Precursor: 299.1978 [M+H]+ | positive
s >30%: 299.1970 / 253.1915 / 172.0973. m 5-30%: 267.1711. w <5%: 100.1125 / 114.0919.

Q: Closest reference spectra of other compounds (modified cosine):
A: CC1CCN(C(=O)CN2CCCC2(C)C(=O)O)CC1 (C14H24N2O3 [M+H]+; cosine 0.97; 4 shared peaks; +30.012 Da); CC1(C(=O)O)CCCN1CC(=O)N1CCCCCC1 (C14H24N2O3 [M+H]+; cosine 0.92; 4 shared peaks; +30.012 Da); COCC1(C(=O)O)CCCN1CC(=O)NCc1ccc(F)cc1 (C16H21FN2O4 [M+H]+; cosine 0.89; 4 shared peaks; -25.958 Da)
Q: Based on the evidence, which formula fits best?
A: C15H26N2O4
Q: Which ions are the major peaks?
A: 267.1711 C14H23N2O3+; 253.1915 C14H25N2O2+; 172.0973 C8H14NO3+
Q: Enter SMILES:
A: COCC1(C(=O)O)CCCN1CC(=O)N1CCCCCC1
Q: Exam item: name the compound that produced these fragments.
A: 1-[2-(azepan-1-yl)-2-oxoethyl]-2-(methoxymethyl)pyrrolidine-2-carboxylic acid
Q: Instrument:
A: Bruker timsTOF Pro 2
Q: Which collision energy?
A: 20 eV
